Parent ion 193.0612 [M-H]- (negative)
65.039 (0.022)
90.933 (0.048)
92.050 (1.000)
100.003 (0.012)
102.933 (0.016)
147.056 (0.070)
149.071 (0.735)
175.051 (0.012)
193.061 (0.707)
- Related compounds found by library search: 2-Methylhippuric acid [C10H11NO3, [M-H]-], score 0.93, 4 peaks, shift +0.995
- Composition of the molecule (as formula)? C9H10N2O3
- Ion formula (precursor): C9H9N2O3-
- Which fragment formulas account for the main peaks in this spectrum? 149.071 C8H9N2O-, 147.056 C8H7N2O-, 92.050 C6H6N-
- What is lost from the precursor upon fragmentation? CO2 (carbon dioxide) to 149.071; CH2O2 (formic acid (or H2O + CO)) to 147.056
- What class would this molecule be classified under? Benzenoids > Benzene and substituted derivatives > Benzoic acids and derivatives
- Predicted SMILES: Nc1ccc(C(=O)NCC(=O)O)cc1
- What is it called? 4-Aminohippuric acid
- Taxonomic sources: Daphnia magna
- Which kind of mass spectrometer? Orbitrap ID-X, MSn scans merged into one pseudo-MS2
- Collision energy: NCE 20/30/40/60 merged
